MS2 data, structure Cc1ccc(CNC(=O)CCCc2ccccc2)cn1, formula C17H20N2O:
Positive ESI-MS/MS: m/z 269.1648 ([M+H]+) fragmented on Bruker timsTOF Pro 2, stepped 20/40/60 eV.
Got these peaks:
strong (>30%): 106.0655 [C7H8N+] 269.1656 [C17H21N2O+]
medium (5-30%): 77.0386 [C6H5+] 79.0542 [C6H7+] 91.0544 [C7H7+] 94.0652 [C6H8N+] 121.0765 [C7H9N2+] 123.0922 [C7H11N2+]
weak (<5%): 92.0496 [C6H6N+] 93.0572 [C6H7N+] 129.0700 [C10H9+] 147.0833
Collision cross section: 159.0
